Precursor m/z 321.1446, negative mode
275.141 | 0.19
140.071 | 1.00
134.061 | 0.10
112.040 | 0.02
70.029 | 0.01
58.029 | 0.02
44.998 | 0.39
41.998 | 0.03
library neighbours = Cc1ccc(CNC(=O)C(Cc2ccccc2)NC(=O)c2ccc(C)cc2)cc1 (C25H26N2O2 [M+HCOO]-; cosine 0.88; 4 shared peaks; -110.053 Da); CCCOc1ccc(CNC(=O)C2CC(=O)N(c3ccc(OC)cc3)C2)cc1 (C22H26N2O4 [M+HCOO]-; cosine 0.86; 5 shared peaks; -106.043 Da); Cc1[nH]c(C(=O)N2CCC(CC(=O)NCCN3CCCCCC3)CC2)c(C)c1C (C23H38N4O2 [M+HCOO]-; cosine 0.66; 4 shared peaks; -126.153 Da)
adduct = [M+HCOO]-
neutral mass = 276.1474
formula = C15H20N2O3
precursor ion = C16H21N2O5-
fragments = 275.141 C15H19N2O3-, 140.071 C7H10NO2-, 134.061 C8H8NO-
diagnostic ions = 41.998 = cyanate
rdbe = 7
groups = alcohol; urea; benzene ring
smiles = C(CNC(=O)Nc1cccc2c1CCO2)C1(O)CCC1
instrument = Orbitrap ID-X
collision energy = NCE 20%
